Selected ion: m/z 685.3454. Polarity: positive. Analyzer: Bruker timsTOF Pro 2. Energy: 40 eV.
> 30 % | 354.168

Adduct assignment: [2M+Na]+. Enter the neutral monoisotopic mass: 331.1784. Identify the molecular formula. C19H25NO4. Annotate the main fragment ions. 354.168 C19H25NNaO4+.
